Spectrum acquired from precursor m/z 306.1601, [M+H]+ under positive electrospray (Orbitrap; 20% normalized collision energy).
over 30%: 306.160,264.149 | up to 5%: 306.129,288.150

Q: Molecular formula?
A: C19H19N3O
Q: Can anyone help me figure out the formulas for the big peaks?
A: 264.149 C17H18N3+
Q: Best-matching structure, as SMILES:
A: CC(=O)Nc1nc2c(c(-c3ccccc3)c1C#N)CCCCC2
